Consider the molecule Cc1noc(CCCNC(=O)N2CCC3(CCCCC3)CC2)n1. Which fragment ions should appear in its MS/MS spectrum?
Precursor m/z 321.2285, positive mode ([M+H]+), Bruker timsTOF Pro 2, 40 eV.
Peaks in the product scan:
strong (>30%): 81.070 [C6H9+] 95.086 [C7H11+] 154.160 [C10H20N+] 180.139 [C11H18NO+]
medium (5-30%): 100.076 [C5H10NO+] 109.102 [C8H13+] 112.076 [C6H10NO+] 125.072 [C6H9N2O+] 135.118 [C10H15+] 152.108 [C9H14NO+] 152.145 [C10H18N+] 168.078 [C7H10N3O2+]
CCS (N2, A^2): 183.9
